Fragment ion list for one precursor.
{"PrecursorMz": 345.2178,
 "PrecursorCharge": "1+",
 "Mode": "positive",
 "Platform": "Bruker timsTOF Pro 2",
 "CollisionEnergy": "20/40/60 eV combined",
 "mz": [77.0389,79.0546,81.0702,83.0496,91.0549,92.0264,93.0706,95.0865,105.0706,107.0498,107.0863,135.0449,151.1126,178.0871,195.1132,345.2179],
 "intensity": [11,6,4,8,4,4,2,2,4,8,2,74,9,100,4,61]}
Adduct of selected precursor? [M+H]+. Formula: C20H28N2O3. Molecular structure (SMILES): C1COC2C1C(NCCNC(=O)c1ccc(OC)cc1)C21CCCC1. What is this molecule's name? 4-methoxy-N-[2-({4-oxaspiro[bicyclo[3.2.0]heptane-6,1'-cyclopentan]-7-yl}amino)ethyl]benzamide.
